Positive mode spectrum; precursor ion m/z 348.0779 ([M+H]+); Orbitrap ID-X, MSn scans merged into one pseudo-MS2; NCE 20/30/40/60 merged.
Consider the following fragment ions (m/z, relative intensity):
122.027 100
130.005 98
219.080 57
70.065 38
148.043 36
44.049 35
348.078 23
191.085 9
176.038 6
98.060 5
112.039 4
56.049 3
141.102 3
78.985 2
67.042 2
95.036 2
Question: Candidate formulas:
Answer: C13H18ClN3O4S (-0.1 ppm), C17H12F3N3S (+0.6 ppm), C22H9N3O2 (+3.3 ppm); 53 CHNOPSFCl formulas within 5 ppm
Question: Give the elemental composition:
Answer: C13H18ClN3O4S
Question: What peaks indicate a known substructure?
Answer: 70.065 = pyrrolinium (proline/pyrrolidine immonium)
Question: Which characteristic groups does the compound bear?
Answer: amide; sulfonamide; pyridine; pyrrolidine; aryl chloride
Question: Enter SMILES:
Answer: CN(CC(=O)N1CCC(Oc2ccncc2Cl)C1)S(C)(=O)=O
